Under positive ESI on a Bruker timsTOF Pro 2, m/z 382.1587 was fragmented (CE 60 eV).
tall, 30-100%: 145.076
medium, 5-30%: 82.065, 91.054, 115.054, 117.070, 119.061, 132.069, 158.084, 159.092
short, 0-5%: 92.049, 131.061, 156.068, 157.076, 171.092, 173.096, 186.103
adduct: [M+H]+
neutral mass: 381.1511
candidate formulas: C21H23N3O2S (+0.9 ppm), C12H27Cl2F2N5O2 (+1.1 ppm), C16H21ClFN7O (+8.9 ppm); 92 CHNOPSFCl formulas within 10 ppm
formula: C21H23N3O2S
fragments: 159.092 C10H11N2+; 145.076 C9H9N2+; 119.061 C7H7N2+; 117.070 C9H9+; 115.054 C9H7+
smiles: O=S(=O)(c1ccc2c(c1)CCC2)N1CCC(c2nc3ccccc3[nH]2)CC1
name: 2-[1-(2,3-dihydro-1H-indene-5-sulfonyl)piperidin-4-yl]-1H-1,3-benzodiazole
